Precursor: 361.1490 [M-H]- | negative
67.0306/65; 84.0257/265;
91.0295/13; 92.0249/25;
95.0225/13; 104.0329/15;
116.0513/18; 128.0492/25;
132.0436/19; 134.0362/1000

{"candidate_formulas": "C11H27ClN4O7 (-1.5 ppm), C18H20F2N4O2 (+2.3 ppm), C12H22N6O7 (+3.5 ppm), C18H29ClFO2P (-4.1 ppm); 79 CHNOPSFCl formulas within 10 ppm", "formula": "C18H20F2N4O2", "fragments": "134.0362 C6H4N3O-; 67.0306 C3H3N2-", "smiles": "c1cc(C(=O)Nc2cc(C(=O)NCC3CC3)ccc2C)n(CC(F)F)n1", "name": "N-{5-[(cyclopropylmethyl)carbamoyl]-2-methylphenyl}-1-(2,2-difluoroethyl)-1H-pyrazole-5-carboxamide", "instrument": "Bruker timsTOF Pro 2", "collision_energy": "60 eV", "ccs": "188.6"}
